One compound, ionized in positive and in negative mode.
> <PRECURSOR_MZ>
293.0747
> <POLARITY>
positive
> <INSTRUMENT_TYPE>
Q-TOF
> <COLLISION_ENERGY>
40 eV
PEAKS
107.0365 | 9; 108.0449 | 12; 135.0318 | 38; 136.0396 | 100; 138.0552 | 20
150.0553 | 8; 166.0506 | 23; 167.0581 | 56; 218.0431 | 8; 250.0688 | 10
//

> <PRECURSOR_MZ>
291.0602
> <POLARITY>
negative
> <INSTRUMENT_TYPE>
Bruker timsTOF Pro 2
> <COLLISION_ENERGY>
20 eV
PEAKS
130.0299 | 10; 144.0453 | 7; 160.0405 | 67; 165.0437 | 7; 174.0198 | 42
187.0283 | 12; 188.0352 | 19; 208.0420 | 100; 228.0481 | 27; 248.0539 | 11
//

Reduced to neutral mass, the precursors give 292.0674 from 293.0747 as [M+H]+; 292.0675 from 291.0602 as [M-H]-.
{"formula": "C11H11F3N2O4", "fragments": "from the [M-H]- precursor, 228.0481 C10H8F2NO3-, 208.0420 C10H7FNO3-, 188.0352 C10H6NO3-, 174.0198 C9H4NO3-, 160.0405 C9H6NO2-", "smiles": "COC(=O)c1ccc(NC(N)=O)c(OCC(F)(F)F)c1"}
